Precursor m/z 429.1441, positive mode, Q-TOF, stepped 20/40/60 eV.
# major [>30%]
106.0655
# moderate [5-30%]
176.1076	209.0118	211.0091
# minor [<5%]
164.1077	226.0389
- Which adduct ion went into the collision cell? [M+H]+
- Which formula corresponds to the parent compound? C20H21ClN6O3
- m/z 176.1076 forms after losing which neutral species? C9H8ClN5O2
- Which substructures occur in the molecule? amide, methoxy, benzene ring, aryl chloride
- Annotated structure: COc1cc(-n2cnnn2)c(Cl)cc1C(=O)NCc1ccc(NC(=O)C(C)C)cc1
